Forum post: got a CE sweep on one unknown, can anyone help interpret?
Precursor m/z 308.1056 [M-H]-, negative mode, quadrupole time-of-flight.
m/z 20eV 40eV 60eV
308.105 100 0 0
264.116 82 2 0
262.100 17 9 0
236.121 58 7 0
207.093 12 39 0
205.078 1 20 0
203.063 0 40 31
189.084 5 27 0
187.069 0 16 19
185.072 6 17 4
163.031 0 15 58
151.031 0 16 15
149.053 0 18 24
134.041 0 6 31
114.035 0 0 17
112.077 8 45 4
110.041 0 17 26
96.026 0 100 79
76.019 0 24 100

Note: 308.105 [C14H15FN3O4-] is the top peak at low CE, replaced by 76.019 [C5H2N-] once the energy is high.
Which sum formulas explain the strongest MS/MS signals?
264.116 C13H15FN3O2-; 262.100 C13H13FN3O2-; 236.121 C12H15FN3O-; 207.093 C11H12FN2O-; 205.078 C11H10FN2O-; 203.063 C11H8FN2O-; 189.084 C11H10FN2-; 187.069 C11H8FN2-
Which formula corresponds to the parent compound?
C14H16FN3O4
Please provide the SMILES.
O=C(O)C1CCC(C(=O)NC)CN1C(=O)c1ccc(F)cn1
